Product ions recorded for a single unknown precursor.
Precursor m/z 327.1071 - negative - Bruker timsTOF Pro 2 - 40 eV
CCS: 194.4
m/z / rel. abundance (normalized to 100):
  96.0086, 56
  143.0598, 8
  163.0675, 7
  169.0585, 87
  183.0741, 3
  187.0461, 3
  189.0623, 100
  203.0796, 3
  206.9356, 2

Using [M-H]-, the arithmetic 327.1071 + 1.0073 gives 328.1144 Da for M.
Mass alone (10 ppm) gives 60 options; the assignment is C14H15F3N4O2, error -1.0 ppm, RDBE 8.
Assign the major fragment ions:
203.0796 C9H10F3N2-, loss of C5H4N2O2
183.0741 C9H9F2N2-, loss of C5H5FN2O2
169.0585 C8H7F2N2-, loss of C6H7FN2O2
163.0675 C9H8FN2-, loss of C5H6F2N2O2
143.0598 C9H7N2-, loss of C5H7F3N2O2
Suggested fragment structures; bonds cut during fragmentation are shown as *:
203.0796 *Cn1nc(C(F)(F)F)c2c1CCCC2
Best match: N-[(1,2-oxazol-5-yl)methyl]-2-[3-(trifluoromethyl)-4,5,6,7-tetrahydro-1H-indazol-1-yl]acetamide (C14H15F3N4O2), SMILES O=C(Cn1nc(C(F)(F)F)c2c1CCCC2)NCc1ccno1
